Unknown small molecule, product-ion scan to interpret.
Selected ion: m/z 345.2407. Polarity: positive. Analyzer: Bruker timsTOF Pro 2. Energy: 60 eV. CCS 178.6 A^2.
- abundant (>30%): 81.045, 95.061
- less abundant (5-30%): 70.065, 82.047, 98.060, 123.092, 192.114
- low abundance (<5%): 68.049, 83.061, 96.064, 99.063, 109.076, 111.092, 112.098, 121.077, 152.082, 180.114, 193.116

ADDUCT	[M+H]+
FORMULA	C18H28N6O
SMILES	Cc1cnn(CC(=O)N2CCCN(Cc3nccn3C(C)C)CC2)c1
